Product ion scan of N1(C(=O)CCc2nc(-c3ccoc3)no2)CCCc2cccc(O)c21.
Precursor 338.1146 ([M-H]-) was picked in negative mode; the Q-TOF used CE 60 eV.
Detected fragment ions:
120.046(100) = C7H6NO-
148.077(67) = C9H10NO-
146.061(13) = C9H8NO-
132.045(6) = C8H6NO-
144.046(5) = C9H6NO-
118.029(3) = C7H4NO-
96.009(2)
CCS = 185.1
